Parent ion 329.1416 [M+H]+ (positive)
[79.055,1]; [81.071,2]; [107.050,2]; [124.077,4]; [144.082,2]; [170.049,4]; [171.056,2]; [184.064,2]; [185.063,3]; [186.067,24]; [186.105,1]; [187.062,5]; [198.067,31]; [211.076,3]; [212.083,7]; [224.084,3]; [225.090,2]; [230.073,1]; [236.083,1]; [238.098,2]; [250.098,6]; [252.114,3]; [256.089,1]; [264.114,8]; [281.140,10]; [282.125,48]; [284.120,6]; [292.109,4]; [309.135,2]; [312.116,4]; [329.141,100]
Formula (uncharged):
C17H17FN4O2
Putative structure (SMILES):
NC(=O)C(F)C1CCN(c2ncnc3c2oc2ccccc23)CC1
Which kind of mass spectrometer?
Bruker timsTOF Pro 2
Energy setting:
40 eV
Collision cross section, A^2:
177.4
